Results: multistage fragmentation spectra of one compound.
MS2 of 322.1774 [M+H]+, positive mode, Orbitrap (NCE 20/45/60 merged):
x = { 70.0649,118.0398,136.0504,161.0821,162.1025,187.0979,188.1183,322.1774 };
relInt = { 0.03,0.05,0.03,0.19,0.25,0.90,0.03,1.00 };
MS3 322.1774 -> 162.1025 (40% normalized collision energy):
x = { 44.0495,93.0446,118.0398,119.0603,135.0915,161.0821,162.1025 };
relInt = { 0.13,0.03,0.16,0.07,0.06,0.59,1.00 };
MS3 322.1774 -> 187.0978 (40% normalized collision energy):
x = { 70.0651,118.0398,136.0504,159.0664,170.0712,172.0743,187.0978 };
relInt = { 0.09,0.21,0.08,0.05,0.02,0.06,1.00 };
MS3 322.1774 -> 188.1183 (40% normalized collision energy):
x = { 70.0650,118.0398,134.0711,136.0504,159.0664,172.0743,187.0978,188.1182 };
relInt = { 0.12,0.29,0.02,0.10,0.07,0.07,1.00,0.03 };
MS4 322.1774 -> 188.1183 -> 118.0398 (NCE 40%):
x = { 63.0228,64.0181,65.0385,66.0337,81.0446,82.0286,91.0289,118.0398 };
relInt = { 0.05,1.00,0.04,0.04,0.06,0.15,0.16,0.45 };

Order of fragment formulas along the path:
C17H20N7+ -(C8H8N4)-> C9H12N3+
C17H20N7+ -(C7H9N3)-> C10H11N4+
C17H20N7+ -(C6H6N4)-> C11H14N3+ -(C5H10)-> C6H4N3+
1. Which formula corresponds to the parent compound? C17H19N7
2. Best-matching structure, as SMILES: c1nc2c(c(N3CCN(c4ncnc5[nH]ccc45)CC3)n1)CCC2
